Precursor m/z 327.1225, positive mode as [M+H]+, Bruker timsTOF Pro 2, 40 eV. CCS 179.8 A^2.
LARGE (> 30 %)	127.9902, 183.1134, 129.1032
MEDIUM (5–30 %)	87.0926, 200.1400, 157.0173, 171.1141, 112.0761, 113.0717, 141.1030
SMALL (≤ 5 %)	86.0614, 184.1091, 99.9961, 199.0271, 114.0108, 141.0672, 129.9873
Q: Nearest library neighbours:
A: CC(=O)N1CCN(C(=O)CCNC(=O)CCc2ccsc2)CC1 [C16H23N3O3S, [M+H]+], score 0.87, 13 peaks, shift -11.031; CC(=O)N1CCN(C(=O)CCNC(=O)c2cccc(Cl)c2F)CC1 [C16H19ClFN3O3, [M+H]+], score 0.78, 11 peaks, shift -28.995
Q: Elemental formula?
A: C14H19ClN4O3
Q: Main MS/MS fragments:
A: 200.1400 C9H18N3O2+; 183.1134 C9H15N2O2+; 171.1141 C8H15N2O2+; 157.0173 C6H6ClN2O+; 129.1032 C6H13N2O+; 127.9902 C5H3ClNO+; 112.0761 C6H10NO+; 87.0926 C4H11N2+
Q: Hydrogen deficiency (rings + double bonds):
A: 7
Q: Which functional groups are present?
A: amide, piperazine, aryl chloride
Q: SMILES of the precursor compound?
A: C(CC(=O)N1CCN(C(C)=O)CC1)NC(=O)c1cc(Cl)c[nH]1
